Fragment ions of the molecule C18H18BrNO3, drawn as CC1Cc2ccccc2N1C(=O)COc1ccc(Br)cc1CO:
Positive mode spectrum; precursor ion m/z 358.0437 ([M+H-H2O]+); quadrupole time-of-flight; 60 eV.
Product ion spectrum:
mz,intensity,formula
131.0731,100,C9H9N+
146.0967,84,C10H12N+
130.0656,84,C9H8N+
117.0575,34,C8H7N+
118.0649,30,C8H8N+
91.0542,23,C7H7+
144.0810,21,C10H10N+
90.0464,15,C7H6+
CCS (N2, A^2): 175.2
